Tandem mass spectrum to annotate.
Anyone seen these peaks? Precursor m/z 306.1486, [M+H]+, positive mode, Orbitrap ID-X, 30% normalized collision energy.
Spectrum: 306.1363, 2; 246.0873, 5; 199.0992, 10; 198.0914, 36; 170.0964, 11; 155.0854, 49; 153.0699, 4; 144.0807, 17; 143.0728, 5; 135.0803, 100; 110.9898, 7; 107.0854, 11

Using [M+H]+, the arithmetic 306.1486 - 1.0073 gives 305.1413 Da for M.
At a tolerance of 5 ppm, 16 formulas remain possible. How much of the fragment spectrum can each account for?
C10H17F2N7O2 +0.5 ppm, 89%
C20H19NO2 -0.8 ppm, 96%
C11H21FN5O2P -1.2 ppm, 89%
C13H16FN7O +4.2 ppm, 96%
C17H20FNO3 -4.6 ppm, 96%
Equal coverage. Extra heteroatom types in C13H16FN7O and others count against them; C20H19NO2 stands (-0.8 ppm, RDBE 12).
Identify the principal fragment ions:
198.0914 C13H12NO+, loss of C7H8O
170.0964 C12H12N+, loss of C8H8O2
144.0807 C10H10N+, loss of C10H10O2
135.0803 C9H11O+, loss of C11H9NO
107.0854 C8H11+, loss of C12H9NO2
The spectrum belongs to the C20H19NO2 compound Cc1ccc(OC(C)C(=O)Nc2cccc3ccccc23)cc1.
